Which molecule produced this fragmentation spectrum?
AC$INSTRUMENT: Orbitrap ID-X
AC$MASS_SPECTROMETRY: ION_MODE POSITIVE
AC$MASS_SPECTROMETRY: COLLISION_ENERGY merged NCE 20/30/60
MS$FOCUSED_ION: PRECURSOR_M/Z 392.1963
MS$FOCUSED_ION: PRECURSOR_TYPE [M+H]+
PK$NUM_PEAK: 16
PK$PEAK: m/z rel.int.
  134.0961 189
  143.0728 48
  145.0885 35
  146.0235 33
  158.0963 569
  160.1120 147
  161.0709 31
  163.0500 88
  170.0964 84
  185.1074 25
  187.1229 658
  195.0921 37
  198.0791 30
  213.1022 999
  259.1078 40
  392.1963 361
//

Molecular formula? C23H25N3O3
Compound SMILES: CCOC(=O)Cc1ccc(NC(=O)N2CCc3cn(C)c4cccc(c34)C2)cc1
Best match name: ETHYL 2-(4-{[(1-METHYL-1,3,4,6-TETRAHYDRO-5H-AZEPINO[5,4,3-CD]INDOL-5-YL)CARBONYL]AMINO}PHENYL)ACETATE
